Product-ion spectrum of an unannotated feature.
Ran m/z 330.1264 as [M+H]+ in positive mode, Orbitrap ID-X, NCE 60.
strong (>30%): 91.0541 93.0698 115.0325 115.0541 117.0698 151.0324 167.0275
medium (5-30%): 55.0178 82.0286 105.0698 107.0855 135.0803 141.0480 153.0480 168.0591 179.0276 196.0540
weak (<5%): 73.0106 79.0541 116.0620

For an [M+H]+ ion, the uncharged species has mass 330.1264 - 1.0073 = 329.1191 Da.
5 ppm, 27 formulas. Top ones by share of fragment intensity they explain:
C12H20ClN7S +0.6 ppm, 93%
C17H19N3O2S -2.0 ppm, 100%
C8H21FN7O2PS -2.4 ppm, 78%
C10H16FN9OS +2.6 ppm, 100%
C10H19N9S2 -4.1 ppm, 79%
Result: C17H19N3O2S (-2.0 ppm, RDBE 10). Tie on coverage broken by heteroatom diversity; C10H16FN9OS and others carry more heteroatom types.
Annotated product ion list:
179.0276 C8H7N2OS+, loss of C9H13NO
167.0275 C7H7N2OS+, loss of C10H13NO
151.0324 C7H7N2S+, loss of C10H13NO2
117.0698 C9H9+, loss of C8H11N3O2S
115.0541 C9H7+, loss of C8H13N3O2S
105.0698 C8H9+, loss of C9H11N3O2S
93.0698 C7H9+, loss of C10H11N3O2S
91.0541 C7H7+, loss of C10H13N3O2S; benzyl/tropylium
55.0178 C3H3O+, loss of C14H17N3OS
Substructures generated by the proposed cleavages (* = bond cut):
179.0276 *Cc1cc(=O)n2cc(C)sc2n1
167.0275 *c1cc(=O)n2cc(C)sc2n1
117.0698 *CC(*)c1ccccc1C
115.0541 *CC(*)c1ccccc1C
With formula C17H19N3O2S, the structure that explains the spectrum is Cc1cn2c(=O)cc(CNC(CO)c3ccccc3C)nc2s1.
